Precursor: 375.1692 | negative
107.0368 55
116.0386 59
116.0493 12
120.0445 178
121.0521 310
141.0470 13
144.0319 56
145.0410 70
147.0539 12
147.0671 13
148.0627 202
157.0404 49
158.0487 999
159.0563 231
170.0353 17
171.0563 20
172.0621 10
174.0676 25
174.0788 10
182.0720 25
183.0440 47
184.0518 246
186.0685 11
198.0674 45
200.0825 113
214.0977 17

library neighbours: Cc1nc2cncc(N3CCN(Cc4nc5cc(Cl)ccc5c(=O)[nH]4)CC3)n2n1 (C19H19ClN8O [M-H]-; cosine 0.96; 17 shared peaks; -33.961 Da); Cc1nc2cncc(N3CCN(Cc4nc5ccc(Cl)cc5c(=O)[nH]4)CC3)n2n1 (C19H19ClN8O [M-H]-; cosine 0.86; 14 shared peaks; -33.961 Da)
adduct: [M-H]-
neutral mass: 376.1760
candidate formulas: C19H20N8O (+1.2 ppm), C10H29ClN8O3S (-1.9 ppm), C12H29FN4O6S (-7.2 ppm), C12H25N8O4P (+7.5 ppm); 78 CHNOPSFCl formulas within 10 ppm
formula: C19H20N8O
precursor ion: C19H19N8O-
groups: tertiary amine; benzene ring; piperazine; pyrimidine
name: 2-[(4-{2-methyl-[1,2,4]triazolo[1,5-a]pyrazin-5-yl}piperazin-1-yl)methyl]-3,4-dihydroquinazolin-4-one
smiles: Cc1nc2cncc(N3CCN(Cc4nc5ccccc5c(=O)[nH]4)CC3)n2n1
instrument: Bruker timsTOF Pro 2
collision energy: 60 eV
ccs: 198.8
